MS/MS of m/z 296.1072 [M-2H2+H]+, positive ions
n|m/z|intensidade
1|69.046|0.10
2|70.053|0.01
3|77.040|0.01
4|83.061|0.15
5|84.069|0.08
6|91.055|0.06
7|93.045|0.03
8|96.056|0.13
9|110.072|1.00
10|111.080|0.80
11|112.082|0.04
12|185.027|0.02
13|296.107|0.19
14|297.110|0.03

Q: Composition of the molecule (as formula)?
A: C18H18FNO2
Q: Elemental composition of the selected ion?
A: C18H15FNO2+
Q: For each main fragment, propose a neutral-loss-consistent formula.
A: 111.080 C7H11O+, 110.072 C7H10O+, 96.056 C6H8O+
Q: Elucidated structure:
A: O=C(NC1CC2OCCCC12)c1ccc(F)c2ccccc12
Q: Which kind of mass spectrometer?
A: Bruker timsTOF Pro 2
Q: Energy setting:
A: 20/40/60 eV combined
Q: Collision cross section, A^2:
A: 167.7
